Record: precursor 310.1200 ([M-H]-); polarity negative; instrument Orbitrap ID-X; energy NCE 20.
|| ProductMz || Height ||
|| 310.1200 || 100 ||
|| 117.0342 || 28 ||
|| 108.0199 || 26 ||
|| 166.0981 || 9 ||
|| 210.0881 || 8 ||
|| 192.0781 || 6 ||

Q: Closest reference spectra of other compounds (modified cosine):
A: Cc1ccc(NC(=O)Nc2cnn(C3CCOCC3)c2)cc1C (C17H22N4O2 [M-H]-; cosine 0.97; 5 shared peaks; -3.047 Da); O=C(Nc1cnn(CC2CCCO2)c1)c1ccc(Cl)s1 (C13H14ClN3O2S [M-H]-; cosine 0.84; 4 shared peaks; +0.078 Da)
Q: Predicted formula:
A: C17H17N3O3
Q: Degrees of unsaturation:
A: 11
Q: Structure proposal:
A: O=C(Nc1cnn(C2CCOCC2)c1)c1cc2ccccc2o1
